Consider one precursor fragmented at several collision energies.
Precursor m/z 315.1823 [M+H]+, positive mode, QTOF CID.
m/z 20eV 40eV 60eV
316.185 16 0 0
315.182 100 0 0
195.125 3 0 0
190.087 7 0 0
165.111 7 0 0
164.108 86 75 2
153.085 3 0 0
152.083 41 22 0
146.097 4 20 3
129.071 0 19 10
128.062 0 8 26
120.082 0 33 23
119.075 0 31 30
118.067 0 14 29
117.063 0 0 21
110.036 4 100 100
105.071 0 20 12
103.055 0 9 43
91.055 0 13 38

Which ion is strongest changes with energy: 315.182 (C17H23N4O2+) at the low end, 110.036 (C4H4N3O+) at the high end.
Fragments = 164.108 C10H14NO+, 152.083 C7H10N3O+, 146.097 C10H12N+, 129.071 C10H9+, 128.062 C10H8+, 120.082 C8H10N+, 119.075 C8H9N+, 118.067 C8H8N+
Formula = C17H22N4O2
Smiles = c1cccc(C2CN(C(=O)Nc3ccn(C(C)C)n3)CCO2)c1
